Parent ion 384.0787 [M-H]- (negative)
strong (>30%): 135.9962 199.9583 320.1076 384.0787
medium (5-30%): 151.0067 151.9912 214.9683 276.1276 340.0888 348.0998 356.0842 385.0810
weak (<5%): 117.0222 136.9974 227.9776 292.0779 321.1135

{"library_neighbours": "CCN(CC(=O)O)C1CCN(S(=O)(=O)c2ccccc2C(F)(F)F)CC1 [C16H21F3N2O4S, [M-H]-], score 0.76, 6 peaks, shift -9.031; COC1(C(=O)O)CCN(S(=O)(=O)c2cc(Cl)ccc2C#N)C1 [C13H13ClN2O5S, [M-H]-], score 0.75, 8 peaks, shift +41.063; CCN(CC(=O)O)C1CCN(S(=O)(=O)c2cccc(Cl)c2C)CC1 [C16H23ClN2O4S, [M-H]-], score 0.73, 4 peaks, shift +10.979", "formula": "C16H20ClN3O4S", "fragments": "340.0888 C15H19ClN3O2S-, 320.1076 C15H18N3O3S-, 214.9683 C7H4ClN2O2S-, 199.9583 C7H3ClNO2S-, 135.9962 C7H3ClN-", "smiles": "CCN(CC(=O)O)C1CCN(S(=O)(=O)c2cc(Cl)ccc2C#N)CC1", "instrument": "Bruker timsTOF Pro 2", "collision_energy": "20/40/60 eV combined", "ccs": "176.8"}
